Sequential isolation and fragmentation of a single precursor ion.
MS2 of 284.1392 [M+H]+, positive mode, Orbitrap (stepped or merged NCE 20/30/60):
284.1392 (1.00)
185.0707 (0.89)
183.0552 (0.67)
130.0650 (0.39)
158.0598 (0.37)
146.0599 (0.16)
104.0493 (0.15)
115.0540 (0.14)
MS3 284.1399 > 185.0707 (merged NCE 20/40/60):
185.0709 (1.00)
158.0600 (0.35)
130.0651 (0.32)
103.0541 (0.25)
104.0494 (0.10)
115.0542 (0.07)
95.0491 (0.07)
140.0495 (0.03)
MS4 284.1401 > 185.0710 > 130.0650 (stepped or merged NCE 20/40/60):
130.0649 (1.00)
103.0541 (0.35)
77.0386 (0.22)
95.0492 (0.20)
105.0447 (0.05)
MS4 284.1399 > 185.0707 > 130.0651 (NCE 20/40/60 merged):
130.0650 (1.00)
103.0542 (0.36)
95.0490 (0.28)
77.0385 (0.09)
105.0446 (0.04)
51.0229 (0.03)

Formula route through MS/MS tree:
C16H18N3O2+ -(C5H9NO)-> C11H9N2O+ -(C2HNO)-> C9H8N+
C16H18N3O2+ -(C5H9NO)-> C11H9N2O+ -(C2HNO)-> C9H8N+
FORMULA: C16H17N3O2
SMILES: c1cccc(-c2ncncc2C(=O)N2CCOC(C)C2)c1
